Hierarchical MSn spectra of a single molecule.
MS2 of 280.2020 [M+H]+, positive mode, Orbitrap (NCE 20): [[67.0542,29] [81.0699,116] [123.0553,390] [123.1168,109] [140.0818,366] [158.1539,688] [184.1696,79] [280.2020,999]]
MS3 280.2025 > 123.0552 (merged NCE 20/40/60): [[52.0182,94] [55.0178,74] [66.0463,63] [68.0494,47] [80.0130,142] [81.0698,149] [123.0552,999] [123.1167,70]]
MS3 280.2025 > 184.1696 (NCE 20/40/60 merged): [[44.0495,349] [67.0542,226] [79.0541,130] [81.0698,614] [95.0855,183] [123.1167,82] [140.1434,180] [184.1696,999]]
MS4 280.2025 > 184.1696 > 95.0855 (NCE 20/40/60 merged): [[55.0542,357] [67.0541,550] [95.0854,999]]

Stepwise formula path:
C15H26N3O2+ -(C9H19NO)-> C6H7N2O+
C15H26N3O2+ -(C4H4N2O)-> C11H22NO+ -(C4H11NO)-> C7H11+
{"formula": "C15H25N3O2", "smiles": "CC(NC(CCO)C1CCCCC1)c1ccc(=O)[nH]n1"}
